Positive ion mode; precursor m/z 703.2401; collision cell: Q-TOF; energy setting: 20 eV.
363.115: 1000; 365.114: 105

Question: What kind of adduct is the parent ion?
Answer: [2M+Na]+
Question: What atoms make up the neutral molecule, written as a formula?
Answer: C16H21FN2O3S
Question: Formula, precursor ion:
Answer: C32H42F2N4NaO6S2+
